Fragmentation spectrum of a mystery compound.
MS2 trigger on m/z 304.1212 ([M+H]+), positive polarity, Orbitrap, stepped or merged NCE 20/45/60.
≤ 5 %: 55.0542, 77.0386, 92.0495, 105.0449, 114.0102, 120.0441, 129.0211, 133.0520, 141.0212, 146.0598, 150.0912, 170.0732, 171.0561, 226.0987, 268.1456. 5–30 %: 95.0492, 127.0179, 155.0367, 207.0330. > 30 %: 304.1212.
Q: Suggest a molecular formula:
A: C16H18ClN3O
Q: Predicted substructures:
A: aniline nitrogen, benzene ring, piperidine, aryl chloride
Q: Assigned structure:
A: CC1CCN(c2cnn(-c3ccccc3)c(=O)c2Cl)CC1
